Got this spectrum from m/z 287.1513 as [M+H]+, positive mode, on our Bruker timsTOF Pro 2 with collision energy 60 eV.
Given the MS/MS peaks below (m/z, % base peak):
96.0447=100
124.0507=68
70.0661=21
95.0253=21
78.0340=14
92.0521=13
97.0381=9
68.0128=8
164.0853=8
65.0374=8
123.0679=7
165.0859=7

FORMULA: C15H18N4O2
SMILES: CCOc1cc(N2CCC(Oc3cccnc3)C2)ncn1
